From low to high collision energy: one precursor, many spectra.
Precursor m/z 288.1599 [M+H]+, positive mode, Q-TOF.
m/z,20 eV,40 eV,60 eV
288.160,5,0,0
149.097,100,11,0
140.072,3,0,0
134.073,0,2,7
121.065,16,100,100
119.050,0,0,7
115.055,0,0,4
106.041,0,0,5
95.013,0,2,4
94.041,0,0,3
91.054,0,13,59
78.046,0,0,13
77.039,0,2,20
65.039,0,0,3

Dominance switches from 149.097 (C10H13O+) to 121.065 (C8H9O+) across the collision energy range.
{"fragments": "149.097 C10H13O+; 121.065 C8H9O+; 91.054 C7H7+; 78.046 C6H6+; 77.039 C6H5+", "formula": "C17H21NO3", "smiles": "CCN(C(=O)c1ccoc1)C(C)Cc1ccc(OC)cc1"}
